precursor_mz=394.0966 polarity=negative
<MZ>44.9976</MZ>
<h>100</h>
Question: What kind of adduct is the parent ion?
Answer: [M+HCOO]-
Question: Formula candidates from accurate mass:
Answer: C17H19NO5S (0.0 ppm), C20H16ClN3O (+0.6 ppm), C10H19N7O3S2 (-2.0 ppm), C9H19Cl2F2N7O (-3.5 ppm), C12H19F4NO4S (+3.7 ppm); 43 CHNOPSFCl formulas within 5 ppm
Question: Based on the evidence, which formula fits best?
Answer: C17H19NO5S
Question: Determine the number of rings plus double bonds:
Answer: 9
Question: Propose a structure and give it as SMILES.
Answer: CCc1ccc(S(=O)(=O)N2CC(Oc3cc(C)oc(=O)c3)C2)cc1
Question: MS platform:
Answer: Orbitrap ID-X
Question: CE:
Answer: NCE 15%
